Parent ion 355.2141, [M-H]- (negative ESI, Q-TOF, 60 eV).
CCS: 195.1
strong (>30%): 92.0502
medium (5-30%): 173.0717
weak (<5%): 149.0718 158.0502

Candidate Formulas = C12H30ClFN8O (-0.4 ppm), C20H28N4O2 (+0.4 ppm), C18H33N2O3P (-4.2 ppm), C12H33ClN8S (-6.6 ppm), C15H34FN2O4P (-7.4 ppm); 33 CHNOPSFCl formulas within 10 ppm
Formula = C20H28N4O2
Precursor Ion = C20H27N4O2-
Fragments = 173.0717 C10H9N2O-, 158.0502 C9H6N2O-, 149.0718 C8H9N2O-, 92.0502 C6H6N-
Groups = amide, benzene ring, pyrazole
Smiles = CNC(=O)c1ccccc1NC(=O)CCc1c(C)nn(CC(C)C)c1C
